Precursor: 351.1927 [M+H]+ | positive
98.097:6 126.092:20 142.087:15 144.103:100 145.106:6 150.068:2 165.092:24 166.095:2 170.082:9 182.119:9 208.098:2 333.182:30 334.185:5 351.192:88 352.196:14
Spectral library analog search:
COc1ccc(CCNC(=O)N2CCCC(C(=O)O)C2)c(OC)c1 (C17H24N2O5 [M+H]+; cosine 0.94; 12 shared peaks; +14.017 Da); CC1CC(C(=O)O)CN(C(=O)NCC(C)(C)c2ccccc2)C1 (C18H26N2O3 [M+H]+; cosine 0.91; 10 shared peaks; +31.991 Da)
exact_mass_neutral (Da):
350.1842
Proposed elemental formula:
C18H26N2O5
Composition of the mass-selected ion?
C18H27N2O5+
Q: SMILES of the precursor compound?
COc1ccc(OC)c(CCNC(=O)N2CCC(C)C(C(=O)O)C2)c1
State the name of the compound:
1-{[2-(2,5-dimethoxyphenyl)ethyl]carbamoyl}-4-methylpiperidine-3-carboxylic acid
Instrument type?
Bruker timsTOF Pro 2
Which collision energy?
20 eV
